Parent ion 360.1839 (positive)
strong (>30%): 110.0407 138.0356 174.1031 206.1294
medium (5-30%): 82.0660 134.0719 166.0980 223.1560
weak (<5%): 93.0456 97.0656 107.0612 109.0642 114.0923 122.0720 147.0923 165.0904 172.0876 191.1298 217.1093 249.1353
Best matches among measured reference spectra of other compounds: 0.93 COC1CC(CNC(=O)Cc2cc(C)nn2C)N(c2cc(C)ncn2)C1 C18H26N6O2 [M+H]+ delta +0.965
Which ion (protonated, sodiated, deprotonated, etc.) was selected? [M+H]+
Formulas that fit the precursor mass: C9H24F2N9O2P (+2.1 ppm), C18H22FN5O2 (+2.4 ppm), C11H30N5O4PS (+2.8 ppm), C13H23ClFN9 (+4.8 ppm), C17H26FNO6 (+6.1 ppm); 51 CHNOPSFCl formulas within 10 ppm
Which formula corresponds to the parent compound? C18H22FN5O2
Anyone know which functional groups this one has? amide; methoxy; pyridine; pyrrolidine; pyrimidine; aryl fluoride
2D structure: COC1CC(CNC(=O)Cc2ncccc2F)N(c2cc(C)ncn2)C1
MS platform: Bruker timsTOF Pro 2
CE: 40 eV
Collision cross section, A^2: 185.1
